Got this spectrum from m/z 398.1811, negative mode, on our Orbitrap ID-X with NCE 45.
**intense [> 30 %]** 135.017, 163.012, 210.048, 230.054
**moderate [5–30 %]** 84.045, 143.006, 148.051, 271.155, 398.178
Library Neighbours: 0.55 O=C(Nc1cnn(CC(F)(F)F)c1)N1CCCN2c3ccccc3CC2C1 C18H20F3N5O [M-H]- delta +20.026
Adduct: [M-H]-
Formula: C18H24F3N5O2
Groups: lactam; urea; piperidine; pyrazole; trifluoromethyl
Smiles: N(C(=O)N1CCC(N2CCCC2=O)CC1)c1cn(CC(F)(F)F)nc1C1CC1
